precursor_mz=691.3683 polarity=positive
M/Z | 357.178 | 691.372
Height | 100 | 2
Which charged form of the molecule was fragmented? [2M+Na]+
Formula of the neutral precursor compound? C18H26N2O4
What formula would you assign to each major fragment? 357.178 C18H26N2NaO4+
MS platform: Bruker timsTOF Pro 2
Energy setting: 20/40/60 eV combined
Collision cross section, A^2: 277.8
